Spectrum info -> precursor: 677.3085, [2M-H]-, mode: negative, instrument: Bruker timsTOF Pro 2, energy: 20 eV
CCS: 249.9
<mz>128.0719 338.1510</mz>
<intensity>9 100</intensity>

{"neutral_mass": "339.1583", "formula": "C19H21N3O3", "fragments": "338.1510 C19H20N3O3-, 128.0719 C6H10NO2-", "name": "1-({[3-(pyridin-2-yl)phenyl]methyl}carbamoyl)piperidine-4-carboxylic acid", "smiles": "O=C(O)C1CCN(C(=O)NCc2cccc(-c3ccccn3)c2)CC1"}
